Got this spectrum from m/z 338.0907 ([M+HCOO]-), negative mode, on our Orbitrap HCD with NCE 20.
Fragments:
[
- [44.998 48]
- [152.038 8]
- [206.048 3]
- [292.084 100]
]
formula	C12H12FN5O3
smiles	C#CC1(CO)OC(n2cnc3c(N)nc(F)nc32)CC1O
name	Islatravir
